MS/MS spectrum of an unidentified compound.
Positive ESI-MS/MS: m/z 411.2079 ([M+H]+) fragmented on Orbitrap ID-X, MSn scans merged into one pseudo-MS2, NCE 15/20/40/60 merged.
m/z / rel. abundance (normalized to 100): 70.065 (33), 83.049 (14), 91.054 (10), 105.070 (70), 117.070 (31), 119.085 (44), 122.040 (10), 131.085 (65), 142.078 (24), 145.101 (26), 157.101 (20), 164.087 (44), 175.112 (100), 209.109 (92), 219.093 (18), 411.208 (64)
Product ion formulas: 209.109 C11H14FN2O+, 175.112 C12H15O+, 164.087 C10H11FN+, 131.085 C10H11+, 119.085 C9H11+, 117.070 C9H9+, 105.070 C8H9+, 70.065 C4H8N+. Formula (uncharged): C24H27FN2O3. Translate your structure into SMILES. Cc1ccccc1C1(C(=O)NC2CCCN(c3ccccc3F)C2=O)CCOCC1.
